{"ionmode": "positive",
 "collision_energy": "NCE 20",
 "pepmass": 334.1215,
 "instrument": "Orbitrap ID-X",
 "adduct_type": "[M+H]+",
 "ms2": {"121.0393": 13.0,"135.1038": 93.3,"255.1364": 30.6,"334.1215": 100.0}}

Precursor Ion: C16H20N3O3S+
Formula: C16H19N3O3S
Smiles: Cc1ccc(C)c(N(CC(=O)Nc2cccnc2)S(C)(=O)=O)c1
